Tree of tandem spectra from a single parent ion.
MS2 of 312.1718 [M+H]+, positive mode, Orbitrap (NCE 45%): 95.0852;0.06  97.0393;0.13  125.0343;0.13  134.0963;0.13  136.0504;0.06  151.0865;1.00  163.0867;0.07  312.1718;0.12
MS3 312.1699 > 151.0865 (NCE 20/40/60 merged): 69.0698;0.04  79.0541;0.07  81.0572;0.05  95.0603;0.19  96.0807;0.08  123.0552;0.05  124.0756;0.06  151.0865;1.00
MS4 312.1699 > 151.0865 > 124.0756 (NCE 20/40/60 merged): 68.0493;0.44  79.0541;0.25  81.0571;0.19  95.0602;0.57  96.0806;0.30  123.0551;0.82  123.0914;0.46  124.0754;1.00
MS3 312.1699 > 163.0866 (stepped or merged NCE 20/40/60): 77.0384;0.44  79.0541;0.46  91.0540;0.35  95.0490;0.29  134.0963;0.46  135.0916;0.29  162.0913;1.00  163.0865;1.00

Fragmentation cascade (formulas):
C18H22N3O2+ -(C10H11NO)-> C8H11N2O+ -(CHN)-> C7H10NO+
C18H22N3O2+ -(C9H11NO)-> C9H11N2O+
{"formula": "C18H21N3O2", "name": "N-(2,3-dimethylphenyl)-2-(4-oxo-3,4,5,6,7,8-hexahydroquinazolin-3-yl)acetamide", "smiles": "Cc1cccc(NC(=O)Cn2cnc3c(c2=O)CCCC3)c1C"}
